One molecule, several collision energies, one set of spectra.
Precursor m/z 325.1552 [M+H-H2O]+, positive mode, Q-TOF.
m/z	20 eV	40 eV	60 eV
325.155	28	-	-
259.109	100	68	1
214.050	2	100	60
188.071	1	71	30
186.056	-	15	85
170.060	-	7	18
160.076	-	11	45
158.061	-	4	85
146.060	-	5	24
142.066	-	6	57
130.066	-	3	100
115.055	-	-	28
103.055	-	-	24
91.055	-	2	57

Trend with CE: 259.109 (C14H15N2O3+) dominant early, 130.066 (C9H8N+) dominant late.
- Elemental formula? C19H22N2O4
- What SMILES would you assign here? CCNC(=O)c1ccc(C)c(NC(=O)C2C3C=CC(C3)C2C(=O)O)c1
